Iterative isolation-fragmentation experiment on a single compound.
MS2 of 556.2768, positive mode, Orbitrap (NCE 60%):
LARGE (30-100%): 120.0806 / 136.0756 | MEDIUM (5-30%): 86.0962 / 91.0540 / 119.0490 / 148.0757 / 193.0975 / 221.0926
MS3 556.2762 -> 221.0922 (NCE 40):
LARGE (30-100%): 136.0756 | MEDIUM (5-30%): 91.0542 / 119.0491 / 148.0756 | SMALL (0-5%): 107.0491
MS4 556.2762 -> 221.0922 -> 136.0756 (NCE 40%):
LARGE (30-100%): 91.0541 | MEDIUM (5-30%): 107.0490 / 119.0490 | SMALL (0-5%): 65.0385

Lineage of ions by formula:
C28H38N5O7+ -(C17H25N3O4)-> C11H13N2O3+ -(C3H3NO2)-> C8H10NO+
What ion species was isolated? [M+H]+
Give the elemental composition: C28H37N5O7
To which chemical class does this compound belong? Carboxylic acids and derivatives / Amino acids, peptides, and analogues
Which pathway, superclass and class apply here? Amino acids and Peptides / Small peptides / Tripeptides
What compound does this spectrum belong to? Leu-enkephalin
What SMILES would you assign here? CC(C)CC(NC(=O)C(Cc1ccccc1)NC(=O)CNC(=O)CNC(=O)C(N)Cc1ccc(O)cc1)C(=O)O
